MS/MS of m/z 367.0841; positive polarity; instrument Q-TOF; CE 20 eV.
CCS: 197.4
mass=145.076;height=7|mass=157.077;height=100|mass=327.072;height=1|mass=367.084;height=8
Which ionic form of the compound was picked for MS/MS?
[M+H]+
Formulas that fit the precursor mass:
C16H13F3N4OS (+1.7 ppm), C13H12ClFN8O2 (+3.4 ppm), C18H20ClO4P (-5.3 ppm), C10H13ClF6N6 (-7.2 ppm), C13H18O12 (-8.2 ppm); 148 CHNOPSFCl formulas within 10 ppm
Identify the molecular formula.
C16H13F3N4OS
Q: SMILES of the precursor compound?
Cc1nc(C(F)(F)F)sc1C(=O)NCc1ccc(-c2ccn[nH]2)cc1
Which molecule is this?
4-methyl-N-{[4-(1H-pyrazol-5-yl)phenyl]methyl}-2-(trifluoromethyl)-1,3-thiazole-5-carboxamide
